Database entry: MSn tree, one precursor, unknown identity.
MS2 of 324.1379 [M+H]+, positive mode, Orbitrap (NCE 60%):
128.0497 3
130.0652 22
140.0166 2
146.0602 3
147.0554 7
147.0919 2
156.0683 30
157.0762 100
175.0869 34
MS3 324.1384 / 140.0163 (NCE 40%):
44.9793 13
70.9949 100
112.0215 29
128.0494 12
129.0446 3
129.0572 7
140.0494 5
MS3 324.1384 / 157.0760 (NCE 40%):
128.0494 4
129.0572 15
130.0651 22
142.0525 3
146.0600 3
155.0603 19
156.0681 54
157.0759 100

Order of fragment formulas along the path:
C15H22N3O3S+, minus C9H16N2O2 gives C6H6NOS+
C15H22N3O3S+, minus C5H13NO3S gives C10H9N2+
Q: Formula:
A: C15H21N3O3S
Q: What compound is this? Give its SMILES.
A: C1CCN(c2ncccc2C(=O)N2CCC(S(C)(=O)=O)C2)C1
